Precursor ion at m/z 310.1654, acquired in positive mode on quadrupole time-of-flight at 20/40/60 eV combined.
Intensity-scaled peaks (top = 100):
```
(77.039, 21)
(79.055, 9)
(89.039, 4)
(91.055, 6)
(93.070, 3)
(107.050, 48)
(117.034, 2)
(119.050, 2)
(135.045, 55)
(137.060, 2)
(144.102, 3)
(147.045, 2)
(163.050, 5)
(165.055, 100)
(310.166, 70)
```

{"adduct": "[M+H]+", "formula": "C16H23NO5", "smiles": "COCC1CN(Cc2cc(C(=O)O)ccc2OC)CC(C)O1"}
